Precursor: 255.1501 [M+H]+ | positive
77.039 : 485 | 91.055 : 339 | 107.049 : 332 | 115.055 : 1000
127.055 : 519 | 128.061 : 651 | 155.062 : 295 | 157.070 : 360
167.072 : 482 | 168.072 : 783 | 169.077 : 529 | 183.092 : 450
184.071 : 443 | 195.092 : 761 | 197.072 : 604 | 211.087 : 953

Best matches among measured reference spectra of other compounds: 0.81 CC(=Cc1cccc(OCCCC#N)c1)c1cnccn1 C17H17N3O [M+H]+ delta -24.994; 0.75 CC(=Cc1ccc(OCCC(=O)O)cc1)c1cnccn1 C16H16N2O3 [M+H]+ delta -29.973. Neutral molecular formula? C16H18N2O. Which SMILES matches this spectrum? CC(=Cc1ccc(OC(C)C)cc1)c1cnccn1. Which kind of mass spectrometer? Bruker timsTOF Pro 2. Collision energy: 60 eV.
